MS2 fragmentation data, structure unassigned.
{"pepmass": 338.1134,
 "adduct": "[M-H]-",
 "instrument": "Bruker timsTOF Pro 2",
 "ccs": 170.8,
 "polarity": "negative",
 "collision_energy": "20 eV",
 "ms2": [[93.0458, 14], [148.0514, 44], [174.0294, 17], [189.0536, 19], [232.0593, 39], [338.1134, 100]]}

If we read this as [M-H]-, the neutral should be 338.1134 + 1.0073 = 339.1207 Da.
Accurate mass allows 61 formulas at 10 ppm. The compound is C16H16F3N3O2 (+3.6 ppm, 9 rings plus double bonds).
Fragment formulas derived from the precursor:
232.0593 C10H9F3NO2-, loss of C6H6N2
189.0536 C9H8F3O-, loss of C7H7N3O
148.0514 C7H6N3O-, loss of C9H9F3O
93.0458 C5H5N2-, loss of C11H10F3NO2
The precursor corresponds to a C16H16F3N3O2 species with structure COC(C(=O)N1CCc2nc[nH]c2C1)c1ccccc1C(F)(F)F.
